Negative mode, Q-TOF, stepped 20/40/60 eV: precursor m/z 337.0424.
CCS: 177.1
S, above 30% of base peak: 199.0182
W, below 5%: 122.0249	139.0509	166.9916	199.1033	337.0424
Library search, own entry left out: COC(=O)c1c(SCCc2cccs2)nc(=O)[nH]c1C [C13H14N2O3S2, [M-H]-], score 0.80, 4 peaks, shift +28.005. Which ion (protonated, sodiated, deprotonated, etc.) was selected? [M-H]-. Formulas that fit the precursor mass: C23H11ClO (-0.5 ppm), C15H15ClN2O3S (+1.4 ppm), C12H19Cl2F3OS (+3.3 ppm), C12H22Cl2F2S2 (-3.3 ppm); 125 CHNOPSFCl formulas within 10 ppm. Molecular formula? C15H15ClN2O3S. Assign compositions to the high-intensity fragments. 199.0182 C7H7N2O3S-, 166.9916 C6H3N2O2S-, 122.0249 C6H4NO2-. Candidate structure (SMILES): Clc1ccccc1CCSc1nc(=O)[nH]c(C)c1C(=O)OC. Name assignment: methyl 4-{[2-(2-chlorophenyl)ethyl]sulfanyl}-6-methyl-2-oxo-1,2-dihydropyrimidine-5-carboxylate.
